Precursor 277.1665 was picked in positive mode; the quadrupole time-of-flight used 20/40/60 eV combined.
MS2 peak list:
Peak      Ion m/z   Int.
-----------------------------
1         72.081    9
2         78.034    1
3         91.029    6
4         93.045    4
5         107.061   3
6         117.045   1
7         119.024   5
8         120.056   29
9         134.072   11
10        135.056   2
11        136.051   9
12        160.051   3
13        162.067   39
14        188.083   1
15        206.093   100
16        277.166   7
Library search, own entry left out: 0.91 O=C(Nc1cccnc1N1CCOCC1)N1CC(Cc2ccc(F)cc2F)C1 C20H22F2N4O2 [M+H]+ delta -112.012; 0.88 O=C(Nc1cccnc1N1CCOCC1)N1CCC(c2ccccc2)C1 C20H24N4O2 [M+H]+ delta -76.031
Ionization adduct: [M+H]+
Which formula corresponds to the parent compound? C14H20N4O2
Which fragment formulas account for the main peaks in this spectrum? 206.093 C10H12N3O2+; 162.067 C8H8N3O+; 136.051 C6H6N3O+; 134.072 C7H8N3+; 120.056 C6H6N3+; 119.024 C6H3N2O+; 91.029 C5H3N2+; 72.081 C4H10N+
Candidate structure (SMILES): CC1CN(C(=O)Nc2cccnc2N2CCOCC2)C1
